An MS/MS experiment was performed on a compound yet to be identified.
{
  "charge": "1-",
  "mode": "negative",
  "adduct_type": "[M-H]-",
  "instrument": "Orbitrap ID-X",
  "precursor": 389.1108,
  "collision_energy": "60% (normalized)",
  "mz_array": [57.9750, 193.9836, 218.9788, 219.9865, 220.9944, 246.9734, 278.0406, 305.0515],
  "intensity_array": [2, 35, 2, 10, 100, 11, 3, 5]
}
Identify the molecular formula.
C18H22N4O2S2
Inferred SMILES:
CC(C)CC(=O)Nc1nc2cc3sc(NC(=O)CC(C)C)nc3cc2s1
